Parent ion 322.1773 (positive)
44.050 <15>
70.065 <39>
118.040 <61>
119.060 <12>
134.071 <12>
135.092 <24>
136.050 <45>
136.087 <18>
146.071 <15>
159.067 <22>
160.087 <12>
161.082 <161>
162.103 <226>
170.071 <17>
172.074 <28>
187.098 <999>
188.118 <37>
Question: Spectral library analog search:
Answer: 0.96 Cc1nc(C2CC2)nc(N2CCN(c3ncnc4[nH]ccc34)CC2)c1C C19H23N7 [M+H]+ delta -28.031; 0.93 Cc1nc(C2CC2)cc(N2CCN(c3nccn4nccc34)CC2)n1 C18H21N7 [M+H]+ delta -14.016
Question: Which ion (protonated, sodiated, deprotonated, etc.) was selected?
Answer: [M+H]+
Question: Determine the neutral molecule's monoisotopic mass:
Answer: 321.1702
Question: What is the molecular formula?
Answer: C17H19N7
Question: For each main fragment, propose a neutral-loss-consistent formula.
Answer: 188.118 C11H14N3+, 187.098 C10H11N4+, 162.103 C9H12N3+, 161.082 C8H9N4+, 118.040 C6H4N3+, 70.065 C4H8N+
Question: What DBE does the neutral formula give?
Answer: 12
Question: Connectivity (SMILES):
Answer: c1nc2c(c(N3CCN(c4ncnc5[nH]ccc45)CC3)n1)CCC2
Question: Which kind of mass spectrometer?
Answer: Orbitrap ID-X
Question: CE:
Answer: NCE 60%
